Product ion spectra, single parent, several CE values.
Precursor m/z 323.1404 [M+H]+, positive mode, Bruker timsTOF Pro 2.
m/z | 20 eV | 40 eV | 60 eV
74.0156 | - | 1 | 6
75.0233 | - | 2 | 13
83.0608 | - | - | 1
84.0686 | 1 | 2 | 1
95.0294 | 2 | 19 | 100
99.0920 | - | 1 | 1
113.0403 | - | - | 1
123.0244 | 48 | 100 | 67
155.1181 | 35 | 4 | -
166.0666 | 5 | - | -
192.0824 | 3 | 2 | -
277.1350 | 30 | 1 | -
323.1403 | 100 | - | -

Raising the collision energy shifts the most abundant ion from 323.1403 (C16H20FN2O4+) to 95.0294 (C6H4F+).
What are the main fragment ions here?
277.1350 C15H18FN2O2+, 155.1181 C8H15N2O+, 123.0244 C7H4FO+, 95.0294 C6H4F+, 75.0233 C6H3+
Deduce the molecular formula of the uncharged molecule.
C16H19FN2O4
Tentative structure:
C(=O)(O)C1(N2CCN(C(=O)c3ccc(F)cc3)CC2)CCOC1
Annotated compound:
3-[4-(4-fluorobenzoyl)piperazin-1-yl]oxolane-3-carboxylic acid
